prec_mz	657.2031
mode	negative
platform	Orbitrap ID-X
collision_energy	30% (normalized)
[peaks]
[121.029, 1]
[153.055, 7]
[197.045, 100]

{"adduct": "[M-H]-", "formula": "C29H38O17", "class": "Hydrolyzable tannins", "smiles": "COc1cc(C(=O)OCC2(O)COC(OCC3OC(Oc4c(OC)cc(CO)cc4OC)C(O)C(O)C3O)C2O)cc(OC)c1O"}
